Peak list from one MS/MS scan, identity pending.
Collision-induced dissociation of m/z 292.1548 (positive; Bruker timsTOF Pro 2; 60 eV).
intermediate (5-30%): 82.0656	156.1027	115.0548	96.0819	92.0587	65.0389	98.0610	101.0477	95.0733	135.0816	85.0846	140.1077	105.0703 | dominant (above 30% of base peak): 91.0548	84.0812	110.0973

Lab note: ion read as [M+H]+, so M = 292.1548 - 1.0073 = 291.1475 Da.
Neutral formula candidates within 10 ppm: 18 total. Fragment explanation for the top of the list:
C9H21N7O2S -0.8 ppm, 95%
C16H21NO4 +1.6 ppm, 95%
C10H22N5O3P +5.1 ppm, 95%
C9H18FN7O3 +6.9 ppm, 95%
Fragment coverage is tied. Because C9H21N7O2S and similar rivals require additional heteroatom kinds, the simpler C16H21NO4 is chosen (+1.6 ppm; RDBE 7).
Which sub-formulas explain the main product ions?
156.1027 C8H14NO2+, loss of C8H8O2
115.0548 C9H7+, loss of C7H15NO4
110.0973 C7H12N+, loss of C9H10O4
96.0819 C6H10N+, loss of C10H12O4
91.0548 C7H7+, loss of C9H15NO4
84.0812 C5H10N+, loss of C11H12O4
82.0656 C5H8N+, loss of C11H14O4
Bond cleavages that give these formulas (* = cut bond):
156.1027 *OC(C)C(=O)N1CCC(*)(C)C1
91.0548 *c1cccc(C)c1
84.0812 *N1CCC(*)(C)C1
82.0656 *N1CCC(*)(C)C1
Formula C16H21NO4 - structure Cc1cccc(OC(C)C(=O)N2CCC(C)(C(=O)O)C2)c1.
